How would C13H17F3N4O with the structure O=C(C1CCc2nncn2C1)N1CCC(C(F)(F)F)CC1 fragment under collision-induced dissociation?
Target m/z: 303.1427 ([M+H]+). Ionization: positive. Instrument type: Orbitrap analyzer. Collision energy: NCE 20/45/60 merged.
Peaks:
mz,intensity
97.0447,12
118.0462,7
122.0712,12
150.0661,6
154.0837,7
166.0838,66
208.0944,8
303.1428,100
